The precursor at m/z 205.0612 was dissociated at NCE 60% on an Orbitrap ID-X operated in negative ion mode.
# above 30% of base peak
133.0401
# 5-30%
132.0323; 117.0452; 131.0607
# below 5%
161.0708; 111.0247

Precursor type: [M-H]-
Elemental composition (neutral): C10H10N2O3
Main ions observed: 133.0401 C7H5N2O-, 132.0323 C7H4N2O-, 117.0452 C7H5N2-
List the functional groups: carboxylic acid; benzene ring; imidazole
Structural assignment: CCn1c(=O)[nH]c2ccc(C(=O)O)cc21
